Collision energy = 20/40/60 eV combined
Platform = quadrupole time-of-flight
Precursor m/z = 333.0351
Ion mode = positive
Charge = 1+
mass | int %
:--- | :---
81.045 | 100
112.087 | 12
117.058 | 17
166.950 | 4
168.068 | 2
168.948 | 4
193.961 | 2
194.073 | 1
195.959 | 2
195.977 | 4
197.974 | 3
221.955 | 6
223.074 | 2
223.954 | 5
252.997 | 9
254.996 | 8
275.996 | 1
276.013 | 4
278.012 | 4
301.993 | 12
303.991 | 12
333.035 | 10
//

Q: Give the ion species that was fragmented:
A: [M+H]+
Q: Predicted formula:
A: C14H13BrN4O
Q: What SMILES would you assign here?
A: CN(Cc1c[nH]cn1)C(=O)c1cc2cc(Br)ccc2[nH]1
Q: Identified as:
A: 5-bromo-N-[(1H-imidazol-4-yl)methyl]-N-methyl-1H-indole-2-carboxamide
